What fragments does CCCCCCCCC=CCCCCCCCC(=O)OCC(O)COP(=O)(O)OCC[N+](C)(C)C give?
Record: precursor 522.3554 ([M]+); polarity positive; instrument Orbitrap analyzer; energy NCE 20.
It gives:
104.1067 93 C5H14NO+
184.0732 96 C5H15NO4P+
444.3102 29
504.3436 12 C26H51NO6P+
522.3546 100 C26H53NO7P+
